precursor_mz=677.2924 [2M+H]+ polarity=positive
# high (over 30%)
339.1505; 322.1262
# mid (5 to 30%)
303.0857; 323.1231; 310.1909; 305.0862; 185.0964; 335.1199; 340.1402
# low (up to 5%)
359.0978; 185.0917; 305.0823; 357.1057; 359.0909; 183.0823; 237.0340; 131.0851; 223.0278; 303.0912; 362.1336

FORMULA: C20H19FN2O2
RDBE: 12
GROUPS: amide; benzene ring; aryl fluoride
SMILES: NC(=O)c1cc(NC(=O)C2CC23CCCc2ccccc23)ccc1F
INSTRUMENT: Bruker timsTOF Pro 2
COLLISION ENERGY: 40 eV
CCS: 255.8
